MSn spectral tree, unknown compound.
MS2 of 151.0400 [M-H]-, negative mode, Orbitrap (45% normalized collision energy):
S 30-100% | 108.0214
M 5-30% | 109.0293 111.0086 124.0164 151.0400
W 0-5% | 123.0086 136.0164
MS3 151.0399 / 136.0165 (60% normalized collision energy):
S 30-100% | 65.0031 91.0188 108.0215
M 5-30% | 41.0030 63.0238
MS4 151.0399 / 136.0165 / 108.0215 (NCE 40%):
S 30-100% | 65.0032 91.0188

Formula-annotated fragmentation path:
C8H7O3-, minus CH3 gives C7H4O3-, minus CO gives C6H4O2-
So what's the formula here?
C8H8O3
Report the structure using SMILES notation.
CC(=O)c1ccc(O)c(O)c1
Best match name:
3',4'-Dihydroxyacetophenone
Occurrence, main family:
Pinaceae
